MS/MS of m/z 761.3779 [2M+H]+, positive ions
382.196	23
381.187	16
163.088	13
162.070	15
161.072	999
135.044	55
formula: C21H24N4O3
fragments: 161.072 C9H9N2O+; 135.044 C8H7O2+
smiles: COc1cccc(C(=O)N2CCN(C(=O)c3ccc(NC4CC4)nc3)CC2)c1
instrument: Bruker timsTOF Pro 2
collision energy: 60 eV
ccs: 276.1
